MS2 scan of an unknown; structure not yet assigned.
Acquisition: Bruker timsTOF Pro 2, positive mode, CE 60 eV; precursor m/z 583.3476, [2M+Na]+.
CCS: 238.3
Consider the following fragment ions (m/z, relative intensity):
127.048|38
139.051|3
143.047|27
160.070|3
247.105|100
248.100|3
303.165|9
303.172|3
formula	C15H24N2O3
smiles	Cc1ccc(CNC(=O)NCCO)c(OC(C)(C)C)c1
name	1-{[2-(tert-butoxy)-4-methylphenyl]methyl}-3-(2-hydroxyethyl)urea
